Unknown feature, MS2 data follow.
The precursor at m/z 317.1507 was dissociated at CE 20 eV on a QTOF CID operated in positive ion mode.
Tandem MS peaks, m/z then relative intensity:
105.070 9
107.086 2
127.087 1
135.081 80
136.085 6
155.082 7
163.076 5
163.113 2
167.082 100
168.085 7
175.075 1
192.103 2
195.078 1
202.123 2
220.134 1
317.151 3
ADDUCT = [M+H]+
FORMULA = C17H20N2O4
SMILES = Cc1ccc(C)c(OCC(=O)N(C2CC2)C2CC(=O)NC2=O)c1
